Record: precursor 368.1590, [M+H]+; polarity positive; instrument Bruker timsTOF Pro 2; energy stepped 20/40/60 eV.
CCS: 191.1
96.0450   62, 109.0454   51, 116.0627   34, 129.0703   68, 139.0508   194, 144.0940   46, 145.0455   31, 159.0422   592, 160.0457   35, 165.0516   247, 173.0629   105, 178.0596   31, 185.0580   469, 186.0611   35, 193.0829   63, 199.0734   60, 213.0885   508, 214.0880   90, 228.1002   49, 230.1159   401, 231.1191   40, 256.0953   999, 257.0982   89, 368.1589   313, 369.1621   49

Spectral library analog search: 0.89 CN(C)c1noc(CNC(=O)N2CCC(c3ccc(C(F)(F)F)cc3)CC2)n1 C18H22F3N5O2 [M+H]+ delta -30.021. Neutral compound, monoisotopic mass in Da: 367.1508. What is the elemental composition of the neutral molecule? C18H20F3N3O2. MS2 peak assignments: 256.0953 C13H13F3NO+; 230.1159 C12H15F3N+; 213.0885 C12H12F3+; 193.0829 C12H11F2+; 185.0580 C10H8F3+; 159.0422 C8H6F3+; 139.0508 C6H7N2O2+; 129.0703 C10H9+. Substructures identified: urea; benzene ring; piperidine; trifluoromethyl. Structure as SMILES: Cc1cc(CNC(=O)N2CCC(c3ccc(C(F)(F)F)cc3)CC2)no1.
